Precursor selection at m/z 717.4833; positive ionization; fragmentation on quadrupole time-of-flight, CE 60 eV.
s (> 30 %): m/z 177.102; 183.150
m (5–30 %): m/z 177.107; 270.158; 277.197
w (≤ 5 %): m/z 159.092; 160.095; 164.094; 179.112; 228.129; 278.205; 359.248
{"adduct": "[2M+H]+", "neutral_mass": "358.2369", "formula": "C20H30N4O2", "name": "N-[1-(3-cyclohexyl-1H-pyrazole-4-carbonyl)piperidin-4-yl]-2-methylcyclopropane-1-carboxamide", "smiles": "CC1CC1C(=O)NC1CCN(C(=O)c2c[nH]nc2C2CCCCC2)CC1"}
